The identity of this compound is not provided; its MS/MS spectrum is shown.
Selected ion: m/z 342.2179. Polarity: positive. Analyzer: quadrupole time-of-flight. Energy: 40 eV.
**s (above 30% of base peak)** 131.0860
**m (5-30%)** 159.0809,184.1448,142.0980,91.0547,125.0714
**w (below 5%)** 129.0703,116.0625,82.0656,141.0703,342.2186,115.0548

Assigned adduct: [M+H]+. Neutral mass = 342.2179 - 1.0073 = 341.2106 Da.
A 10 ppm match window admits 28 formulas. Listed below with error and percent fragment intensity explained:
C20H27N3O2 +0.9 ppm, 100%
C17H28FN3O3 -2.5 ppm, 85%
C13H24FN9O +5.4 ppm, 99%
C17H31N3O2S -9.0 ppm, 85%
Best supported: C20H27N3O2, mass error +0.9 ppm, RDBE 9.
Annotated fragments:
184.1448 C9H18N3O+, loss of C11H10O
159.0809 C11H11O+, loss of C9H17N3O
142.0980 C6H12N3O+, loss of C14H16O
131.0860 C10H11+, loss of C10H17N3O2
129.0703 C10H9+, loss of C10H19N3O2
125.0714 C6H9N2O+, loss of C14H19NO
91.0547 C7H7+, loss of C13H21N3O2
Parts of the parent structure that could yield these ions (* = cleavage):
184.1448 *N1CCC2C(C1)NC(=O)N2C(C)C
159.0809 *C(=O)c1ccccc1C1(C)CC1
142.0980 *N1CCC2C(C1)NC(=O)N2*
131.0860 *c1ccccc1C1(C)CC1
Record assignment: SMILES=CC(C)N1C(=O)NC2CN(C(=O)c3ccccc3C3(C)CC3)CCC21; formula=C20H27N3O2
